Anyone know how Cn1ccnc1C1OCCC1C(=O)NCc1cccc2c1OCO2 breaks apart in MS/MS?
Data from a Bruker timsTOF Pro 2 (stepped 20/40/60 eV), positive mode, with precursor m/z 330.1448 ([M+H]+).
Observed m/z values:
SMALL: m/z 111.0562 [C5H7N2O+]
MEDIUM: m/z 77.0392 [C6H5+], 107.0610 [C6H7N2+], 121.0768 [C7H9N2+], 122.0846 [C7H10N2+], 123.0925 [C7H11N2+], 133.0770 [C8H9N2+], 135.0927 [C8H11N2+]
LARGE: m/z 135.0451 [C8H7O2+], 153.1032 [C8H13N2O+], 179.0826 [C9H11N2O2+], 330.1453 [C17H20N3O4+]
